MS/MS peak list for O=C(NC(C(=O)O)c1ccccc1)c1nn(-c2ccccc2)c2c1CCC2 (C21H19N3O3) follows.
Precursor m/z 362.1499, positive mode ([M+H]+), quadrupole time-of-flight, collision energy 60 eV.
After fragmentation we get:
77.039 / 18; 79.055 / 3; 115.054 / 4; 117.058 / 44; 128.050 / 11; 129.070 / 3;
130.066 / 3; 142.053 / 2; 142.066 / 5; 143.074 / 15; 155.061 / 22; 156.081 / 6;
166.066 / 3; 167.074 / 7; 168.074 / 7; 182.084 / 4; 183.092 / 12; 184.076 / 2;
209.072 / 8; 211.087 / 100
Collision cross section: 191.4
